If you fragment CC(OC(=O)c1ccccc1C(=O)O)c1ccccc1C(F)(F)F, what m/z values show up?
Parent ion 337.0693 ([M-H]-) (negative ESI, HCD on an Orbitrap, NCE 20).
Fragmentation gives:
strong (>30%): 41.0028 [C2HO-] 43.0184 [C2H3O-] 145.0263 [C7H4F3-] 337.0683 [C17H12F3O4-]
medium (5-30%): 119.0495 [C8H7O-] 147.0443 [C9H7O2-] 189.0523
